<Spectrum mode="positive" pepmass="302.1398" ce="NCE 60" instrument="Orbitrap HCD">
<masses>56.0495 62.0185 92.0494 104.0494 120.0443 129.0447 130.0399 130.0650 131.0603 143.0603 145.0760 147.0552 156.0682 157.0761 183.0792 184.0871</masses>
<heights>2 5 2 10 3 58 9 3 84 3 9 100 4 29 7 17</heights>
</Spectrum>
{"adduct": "[M+H]+", "formula": "C18H15N5", "fragments": "184.0871 C11H10N3+; 183.0792 C11H9N3+; 157.0761 C10H9N2+; 156.0682 C10H8N2+; 145.0760 C9H9N2+; 131.0603 C8H7N2+; 129.0447 C8H5N2+", "rdbe": "14", "groups": "benzene ring, imidazole", "smiles": "c1ccc2nc(N3CC(n4cnc5ccccc54)C3)cnc2c1"}
